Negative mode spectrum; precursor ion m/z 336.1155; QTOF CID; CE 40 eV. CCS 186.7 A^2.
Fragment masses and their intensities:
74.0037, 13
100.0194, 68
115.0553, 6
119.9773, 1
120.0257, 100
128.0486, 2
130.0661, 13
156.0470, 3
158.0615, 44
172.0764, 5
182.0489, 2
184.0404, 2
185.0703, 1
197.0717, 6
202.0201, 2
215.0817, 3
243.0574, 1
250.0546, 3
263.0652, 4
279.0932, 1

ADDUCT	[M-H]-
NEUTRAL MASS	337.1227
FRAGMENTS	158.0615 C10H8NO-, 120.0257 C7H3FN-, 100.0194 C7H2N-
FORMULA	C19H16FN3O2
SMILES	CNC(=O)C1Cc2ccccc2CN1C(=O)c1ccc(F)c(C#N)c1
